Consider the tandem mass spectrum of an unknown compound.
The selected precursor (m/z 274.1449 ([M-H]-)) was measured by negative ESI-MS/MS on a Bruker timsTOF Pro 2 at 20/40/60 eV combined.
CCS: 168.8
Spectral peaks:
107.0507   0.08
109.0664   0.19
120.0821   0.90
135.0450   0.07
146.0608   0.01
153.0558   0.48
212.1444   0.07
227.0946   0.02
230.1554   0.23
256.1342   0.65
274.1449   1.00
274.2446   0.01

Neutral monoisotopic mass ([M-H]-): 274.1449 + 1.0073 = 275.1522 Da
How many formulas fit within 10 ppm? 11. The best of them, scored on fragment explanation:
C16H21NO3 +0.1 ppm, 100%
C10H22N5O2P +3.9 ppm, 97%
C13H22FNO4 -4.0 ppm, 97%
Second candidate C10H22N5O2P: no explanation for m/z 212.1444. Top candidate C16H21NO3: C15H18N-.
The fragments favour C16H21NO3 (+0.1 ppm; RDBE 7).
Consistent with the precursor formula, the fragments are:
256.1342 C16H18NO2-, loss of water (H2O)
230.1554 C15H20NO-, loss of carbon dioxide (CO2)
212.1444 C15H18N-, loss of CH2O3
153.0558 C8H9O3-, loss of C8H11N
135.0450 C8H7O2-, loss of C8H13NO
120.0821 C8H10N-, loss of C8H10O3
109.0664 C7H9O-, loss of C9H11NO2
107.0507 C7H7O-, loss of C9H13NO2
Fragments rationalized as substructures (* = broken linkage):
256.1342 *C(=O)C1(CC(=O)Nc2cccc(C)c2C)CCCC1
230.1554 *C1(CC(=O)Nc2cccc(C)c2C)CCCC1
153.0558 *C(=O)CC1(C(=O)O)CCCC1
135.0450 *C(=O)CC1(C(*)=O)CCCC1
ID: Cc1cccc(NC(=O)CC2(C(=O)O)CCCC2)c1C  FORMULA: C16H21NO3
